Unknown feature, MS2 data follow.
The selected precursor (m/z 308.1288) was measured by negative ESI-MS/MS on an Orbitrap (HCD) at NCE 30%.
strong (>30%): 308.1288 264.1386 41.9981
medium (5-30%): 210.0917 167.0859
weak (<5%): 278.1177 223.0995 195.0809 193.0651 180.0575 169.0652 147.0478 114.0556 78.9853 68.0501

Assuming [M-H]-, what neutral mass results? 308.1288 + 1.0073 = 309.1361 Da.
Filtering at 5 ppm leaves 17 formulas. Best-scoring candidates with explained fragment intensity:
C9H17F2N7O3 -0.1 ppm, 98%
C11H20F5NO3 -0.8 ppm, 53%
C19H19NO3 -1.3 ppm, 98%
C10H21FN5O3P -1.7 ppm, 98%
C11H21ClFN5O2 -2.3 ppm, 96%
Parsimony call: C19H19NO3 (-1.3 ppm, RDBE 11) beats C9H17F2N7O3, which covers the fragments equally but needs more heteroatom kinds.
Annotated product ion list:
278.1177 C18H16NO2-, loss of formaldehyde (CH2O)
264.1386 C18H18NO-, loss of carbon dioxide (CO2)
210.0917 C14H12NO-, loss of C5H6O2
167.0859 C13H11-, loss of C6H7NO3
114.0556 C5H8NO2-, loss of C14H10O
68.0501 C4H6N-, loss of C15H12O3
41.9981 CNO-, loss of C18H18O2; cyanate
Parts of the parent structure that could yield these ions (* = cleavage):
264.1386 *C1CCN(C(=O)C2CC2c2ccc3ccccc3c2)C1
210.0917 *N(*)C(=O)C1CC1c1ccc2ccccc2c1
167.0859 *C1CC1c1ccc2ccccc2c1
114.0556 *N1CCC(C(=O)O)C1
Structure: O=C(O)C1CCN(C(=O)C2CC2c2ccc3ccccc3c2)C1 (C19H19NO3).
